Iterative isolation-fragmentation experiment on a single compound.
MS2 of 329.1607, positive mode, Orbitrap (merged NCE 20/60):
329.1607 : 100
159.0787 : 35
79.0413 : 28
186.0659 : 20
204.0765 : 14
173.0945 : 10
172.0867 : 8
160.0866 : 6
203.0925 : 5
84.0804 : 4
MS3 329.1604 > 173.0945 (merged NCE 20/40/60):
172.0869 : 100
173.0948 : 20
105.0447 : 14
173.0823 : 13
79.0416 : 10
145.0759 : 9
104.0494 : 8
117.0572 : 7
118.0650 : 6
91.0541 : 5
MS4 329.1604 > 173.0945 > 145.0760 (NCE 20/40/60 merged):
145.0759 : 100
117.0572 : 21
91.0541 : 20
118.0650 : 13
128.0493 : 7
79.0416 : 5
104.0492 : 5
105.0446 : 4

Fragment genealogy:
C17H21N4O3+ -(C7H10NO3)-> C10H11N3+ -(CH2N)-> C9H9N2+
Adduct: [M+H]+
Formula: C17H20N4O3
Smiles: Cn1nc(-c2ccncc2)cc1C(=O)N1CCCCC1CC(=O)O
